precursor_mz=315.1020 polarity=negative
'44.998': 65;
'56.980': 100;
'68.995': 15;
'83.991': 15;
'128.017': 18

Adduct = [M+HCOO]-
Neutral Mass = 270.1038
Formula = C12H18N2O3S
Fragments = 128.017 C5H6NOS-; 83.991 C3H2NS-
Groups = amide; alcohol; thiazole
Smiles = C1(C)(NC(=O)c2cnc(C(C)O)s2)CCOCC1
Instrument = Orbitrap ID-X
Collision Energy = NCE 60
